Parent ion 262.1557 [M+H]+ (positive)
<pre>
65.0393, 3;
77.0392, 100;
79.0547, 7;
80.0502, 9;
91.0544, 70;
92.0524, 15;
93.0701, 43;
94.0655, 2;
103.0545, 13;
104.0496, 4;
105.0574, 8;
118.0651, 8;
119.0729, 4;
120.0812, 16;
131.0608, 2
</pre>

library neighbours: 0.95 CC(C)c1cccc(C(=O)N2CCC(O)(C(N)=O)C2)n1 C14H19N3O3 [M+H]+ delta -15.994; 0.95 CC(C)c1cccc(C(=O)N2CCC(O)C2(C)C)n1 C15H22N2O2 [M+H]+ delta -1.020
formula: C14H19N3O2
precursor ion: C14H20N3O2+
groups: amide, lactam, pyridine, piperazine
smiles: C1C(C)NC(=O)CN1C(=O)c1cccc(C(C)C)n1
instrument: Bruker timsTOF Pro 2
collision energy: 60 eV
ccs: 162.4
